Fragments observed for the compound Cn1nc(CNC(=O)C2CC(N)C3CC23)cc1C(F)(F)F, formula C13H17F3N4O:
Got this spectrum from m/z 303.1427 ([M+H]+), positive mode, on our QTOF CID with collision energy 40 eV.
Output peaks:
- dominant, > 30 %: 163.048
- intermediate, 5–30 %: 79.056
- minor, ≤ 5 %: 77.040
CCS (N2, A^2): 173.9
